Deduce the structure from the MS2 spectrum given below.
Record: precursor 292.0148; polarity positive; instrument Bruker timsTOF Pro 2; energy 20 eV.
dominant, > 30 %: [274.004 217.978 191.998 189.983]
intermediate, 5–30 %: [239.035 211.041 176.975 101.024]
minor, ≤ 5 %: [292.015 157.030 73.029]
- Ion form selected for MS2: [M+H]+
- What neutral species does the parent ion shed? C3H6O2 (C3H6O2 (methyl acetate or propionic acid)) to 217.978
- Provide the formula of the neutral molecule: C11H11Cl2NO4
- Can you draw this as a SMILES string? COc1c(Cl)cc(NC(=O)C(C)C(=O)O)cc1Cl
